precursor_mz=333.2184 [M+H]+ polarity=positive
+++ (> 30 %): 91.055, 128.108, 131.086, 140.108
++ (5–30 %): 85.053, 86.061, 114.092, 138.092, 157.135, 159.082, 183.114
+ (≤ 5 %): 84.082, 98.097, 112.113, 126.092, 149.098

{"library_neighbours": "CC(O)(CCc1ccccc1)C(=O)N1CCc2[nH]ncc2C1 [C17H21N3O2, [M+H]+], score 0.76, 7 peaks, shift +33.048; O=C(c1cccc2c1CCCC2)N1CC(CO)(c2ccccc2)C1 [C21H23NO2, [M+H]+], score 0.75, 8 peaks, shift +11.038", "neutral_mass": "332.2100", "formula": "C19H28N2O3", "fragments": "183.114 C9H15N2O2+; 140.108 C8H14NO+; 138.092 C8H12NO+; 131.086 C10H11+; 128.108 C7H14NO+; 114.092 C6H12NO+; 91.055 C7H7+; 85.053 C4H7NO+", "smiles": "CC(O)(CCc1ccccc1)C(=O)NCC1CN(C2CC2)CCO1", "instrument": "Bruker timsTOF Pro 2", "collision_energy": "40 eV", "ccs": "175.8"}
